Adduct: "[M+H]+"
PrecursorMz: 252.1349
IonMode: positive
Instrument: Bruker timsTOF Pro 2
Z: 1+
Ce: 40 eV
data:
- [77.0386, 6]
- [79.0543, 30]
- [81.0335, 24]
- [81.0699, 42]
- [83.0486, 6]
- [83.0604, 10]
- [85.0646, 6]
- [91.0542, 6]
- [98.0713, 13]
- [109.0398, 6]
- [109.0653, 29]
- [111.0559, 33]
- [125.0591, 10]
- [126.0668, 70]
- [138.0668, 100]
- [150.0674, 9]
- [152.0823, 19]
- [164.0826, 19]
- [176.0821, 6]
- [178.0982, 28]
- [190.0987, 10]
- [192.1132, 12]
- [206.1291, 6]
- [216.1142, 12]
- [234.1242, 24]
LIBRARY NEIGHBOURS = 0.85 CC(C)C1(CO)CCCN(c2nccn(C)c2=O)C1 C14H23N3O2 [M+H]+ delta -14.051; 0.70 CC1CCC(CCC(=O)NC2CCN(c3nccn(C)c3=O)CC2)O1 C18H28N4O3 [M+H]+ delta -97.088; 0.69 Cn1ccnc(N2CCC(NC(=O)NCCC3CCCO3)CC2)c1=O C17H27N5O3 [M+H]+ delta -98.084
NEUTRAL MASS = 251.1270
CANDIDATE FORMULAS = C12H17N3O3 (+2.5 ppm), C10H14FN7 (-7.4 ppm), C12H17F4N (-8.3 ppm); 9 CHNOPSFCl formulas within 10 ppm
FORMULA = C12H17N3O3
SMILES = O=C(O)CC1CCCN(c2nccn(C)c2=O)C1
